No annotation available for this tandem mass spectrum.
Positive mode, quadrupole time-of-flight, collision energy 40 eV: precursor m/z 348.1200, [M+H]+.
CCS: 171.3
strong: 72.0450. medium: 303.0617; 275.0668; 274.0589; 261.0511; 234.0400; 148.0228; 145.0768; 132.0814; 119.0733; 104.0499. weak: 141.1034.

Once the [M+H]+ adduct is accounted for, M = 348.1200 - 1.0073 = 347.1127 Da.
Taking C14H19F2N3O3S from the 75 candidates at 10 ppm (+3.5 ppm error, RDBE 6).
Working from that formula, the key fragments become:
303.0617 C12H13F2N2O3S+, loss of dimethylamine or ethylamine (C2H7N)
275.0668 C11H13F2N2O2S+, loss of C3H7NO
261.0511 C10H11F2N2O2S+, loss of C4H9NO
234.0400 C9H10F2NO2S+, loss of C5H10N2O
141.1034 C7H13N2O+, loss of C7H7F2NO2S
119.0733 C8H9N+, loss of C6H11F2N2O3S
104.0499 C7H6N+, loss of C7H14F2N2O3S
72.0450 C3H6NO+, loss of C11H14F2N2O2S
For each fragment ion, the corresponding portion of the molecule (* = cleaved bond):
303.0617 *C(=O)N1CCN(c2ccccc2S(=O)(=O)C(F)F)CC1
275.0668 *N1CCN(c2ccccc2S(=O)(=O)C(F)F)CC1
141.1034 *CCN(CC*)C(=O)N(C)C
72.0450 *C(=O)N(C)C
Result: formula C14H19F2N3O3S, SMILES CN(C)C(=O)N1CCN(c2ccccc2S(=O)(=O)C(F)F)CC1
